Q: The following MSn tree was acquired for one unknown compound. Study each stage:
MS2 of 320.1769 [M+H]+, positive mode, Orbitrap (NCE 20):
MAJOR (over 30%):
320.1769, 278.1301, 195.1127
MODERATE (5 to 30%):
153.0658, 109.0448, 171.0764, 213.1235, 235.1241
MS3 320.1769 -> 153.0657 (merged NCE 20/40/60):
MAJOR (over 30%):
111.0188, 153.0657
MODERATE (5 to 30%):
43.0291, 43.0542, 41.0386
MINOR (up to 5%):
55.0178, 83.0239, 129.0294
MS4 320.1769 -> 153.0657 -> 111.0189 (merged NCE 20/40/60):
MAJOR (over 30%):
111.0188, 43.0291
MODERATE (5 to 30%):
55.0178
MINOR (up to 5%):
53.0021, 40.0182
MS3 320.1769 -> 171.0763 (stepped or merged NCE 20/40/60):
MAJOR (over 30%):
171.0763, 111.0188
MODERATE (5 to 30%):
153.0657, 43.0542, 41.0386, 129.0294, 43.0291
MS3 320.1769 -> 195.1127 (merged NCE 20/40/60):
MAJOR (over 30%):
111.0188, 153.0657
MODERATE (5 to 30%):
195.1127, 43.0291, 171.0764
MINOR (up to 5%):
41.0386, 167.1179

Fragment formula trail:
C17H23FN3O2+ -(C10H14FN)-> C7H9N2O2+ -(C3H6)-> C4H3N2O2+
C17H23FN3O2+ -(C7H8FN)-> C10H15N2O2+
Formula: C17H22FN3O2
Smiles: CCCOc1nn(CCC)cc1C(=O)NCc1ccc(F)cc1
